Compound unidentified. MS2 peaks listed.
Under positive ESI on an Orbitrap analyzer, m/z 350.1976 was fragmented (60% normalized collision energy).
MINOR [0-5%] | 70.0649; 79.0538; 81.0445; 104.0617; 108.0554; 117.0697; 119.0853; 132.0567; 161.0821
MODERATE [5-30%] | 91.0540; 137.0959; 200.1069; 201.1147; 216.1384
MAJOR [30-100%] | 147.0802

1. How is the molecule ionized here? [M+H]+
2. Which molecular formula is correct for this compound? C20H23N5O
3. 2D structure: CC(C)c1ccc(C(=O)N2CCN(c3cccc4nncn34)CC2)cc1
